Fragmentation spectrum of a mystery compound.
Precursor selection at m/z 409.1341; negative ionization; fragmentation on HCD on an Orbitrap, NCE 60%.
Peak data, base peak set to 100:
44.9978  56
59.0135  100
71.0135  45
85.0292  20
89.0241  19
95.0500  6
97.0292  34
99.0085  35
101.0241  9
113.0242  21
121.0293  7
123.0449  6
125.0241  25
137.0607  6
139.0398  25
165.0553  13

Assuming [M+HCOO]-, subtracting the adduct gives 409.1341 - 44.9982 = 364.1359 Da for the neutral.
Within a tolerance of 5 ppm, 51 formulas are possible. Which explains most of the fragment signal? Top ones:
C21H26Cl2O -0.5 ppm, 100%
C12H16N10O4 +0.8 ppm, 100%
C15H24O10 -2.9 ppm, 100%
C19H24O5S +4.0 ppm, 100%
Equal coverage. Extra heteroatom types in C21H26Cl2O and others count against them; C15H24O10 stands (-2.9 ppm, RDBE 4).
Formulas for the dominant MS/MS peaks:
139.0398 C7H7O3-, loss of C9H18O9
125.0241 C6H5O3-, loss of C10H20O9
113.0242 C5H5O3-, loss of C11H20O9; hexuronic-acid or hexose ring fragment
99.0085 C4H3O3-, loss of C12H22O9
97.0292 C5H5O2-, loss of C11H20O10
85.0292 C4H5O2-, loss of C12H20O10
71.0135 C3H3O2-, loss of C13H22O10
59.0135 C2H3O2-, loss of C14H22O10; acetate or sugar cross-ring ion
44.9978 CHO2-, loss of C15H24O10
These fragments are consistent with Harpagide, C15H24O10 (CC1(O)CC(O)C2(O)C=COC(OC3OC(CO)C(O)C(O)C3O)C12).
Biosynthetic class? Terpenoids > Monoterpenoids
Has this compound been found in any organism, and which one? Scrophularia ningpoensis, Harpagophytum procumbens, among others
